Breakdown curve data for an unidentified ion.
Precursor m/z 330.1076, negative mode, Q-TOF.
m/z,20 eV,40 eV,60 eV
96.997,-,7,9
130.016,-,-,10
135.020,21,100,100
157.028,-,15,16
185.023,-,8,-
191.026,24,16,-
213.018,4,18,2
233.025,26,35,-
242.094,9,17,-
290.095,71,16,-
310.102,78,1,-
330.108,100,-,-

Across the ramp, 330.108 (C14H15F3N3O3-) is the base peak at the low end and 135.020 (C6H3N2O2-) at the high end.
1. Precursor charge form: [M-H]-
2. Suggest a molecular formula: C14H16F3N3O3
3. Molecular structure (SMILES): CC(C)CN(CC(F)(F)F)C(=O)Cn1c(=O)oc2cccnc21
